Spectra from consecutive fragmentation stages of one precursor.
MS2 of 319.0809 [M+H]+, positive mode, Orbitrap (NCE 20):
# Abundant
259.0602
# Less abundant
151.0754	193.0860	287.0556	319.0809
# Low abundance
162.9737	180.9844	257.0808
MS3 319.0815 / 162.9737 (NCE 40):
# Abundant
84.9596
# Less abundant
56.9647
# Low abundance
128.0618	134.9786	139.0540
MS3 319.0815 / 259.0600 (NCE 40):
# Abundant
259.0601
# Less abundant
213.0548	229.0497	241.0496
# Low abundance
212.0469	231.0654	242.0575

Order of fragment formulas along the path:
C16H15O7+, minus C2H4O2 gives C14H11O5+
1. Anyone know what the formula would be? C16H14O7
2. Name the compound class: Organoheterocyclic compounds > Benzopyrans > 1-benzopyrans
3. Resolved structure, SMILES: c1(O)cc(CO)cc2oc3c(c(=O)c12)C(C(=O)OC)C(O)C=C3
4. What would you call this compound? AGI-B4
5. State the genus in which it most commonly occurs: Aspergillus
